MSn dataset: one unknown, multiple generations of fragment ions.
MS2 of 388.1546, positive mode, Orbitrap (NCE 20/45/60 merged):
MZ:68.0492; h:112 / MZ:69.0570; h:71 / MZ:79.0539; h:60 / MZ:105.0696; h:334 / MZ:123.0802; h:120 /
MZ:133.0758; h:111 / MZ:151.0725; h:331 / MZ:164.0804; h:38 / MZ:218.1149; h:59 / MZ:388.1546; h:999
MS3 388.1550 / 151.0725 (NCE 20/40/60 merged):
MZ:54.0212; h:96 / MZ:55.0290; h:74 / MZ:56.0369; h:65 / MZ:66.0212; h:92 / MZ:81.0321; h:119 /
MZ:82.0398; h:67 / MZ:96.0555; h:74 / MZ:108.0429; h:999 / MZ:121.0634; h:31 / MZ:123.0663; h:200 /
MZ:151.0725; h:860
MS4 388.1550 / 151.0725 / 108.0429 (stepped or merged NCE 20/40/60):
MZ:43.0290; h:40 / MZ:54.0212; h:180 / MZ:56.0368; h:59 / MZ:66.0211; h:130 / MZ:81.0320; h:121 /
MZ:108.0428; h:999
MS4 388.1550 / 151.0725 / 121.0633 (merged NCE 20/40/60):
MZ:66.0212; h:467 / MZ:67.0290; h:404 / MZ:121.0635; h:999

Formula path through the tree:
C17H22N7O2S+, minus C12H15NO2S gives C5H7N6+, minus CH3N2 gives C4H4N4+
ADDUCT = [M+H]+
FORMULA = C17H21N7O2S
SMILES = Cc1ccc(S(=O)(=O)N2CCN(c3ncnc4c3nnn4C)CC2)c(C)c1
